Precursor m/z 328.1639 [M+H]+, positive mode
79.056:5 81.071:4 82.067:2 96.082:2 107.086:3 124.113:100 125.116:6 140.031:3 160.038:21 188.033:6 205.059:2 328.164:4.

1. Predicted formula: C16H20F3N3O
2. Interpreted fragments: 188.033 C8H5F3NO+, 160.038 C7H5F3N+, 124.113 C8H14N+, 81.071 C6H9+
3. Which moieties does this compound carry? amide, primary amine, pyridine, trifluoromethyl
4. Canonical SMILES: NC1CC12CCC(NC(=O)Cc1cccc(C(F)(F)F)n1)CC2
5. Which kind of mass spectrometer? Bruker timsTOF Pro 2
6. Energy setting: 20/40/60 eV combined
7. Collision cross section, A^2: 169.0
